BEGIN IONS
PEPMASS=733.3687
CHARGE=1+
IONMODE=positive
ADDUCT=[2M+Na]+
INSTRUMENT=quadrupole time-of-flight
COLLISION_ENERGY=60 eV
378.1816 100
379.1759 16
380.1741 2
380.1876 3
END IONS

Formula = C20H25N3O3
Precursor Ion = C40H50N6NaO6+
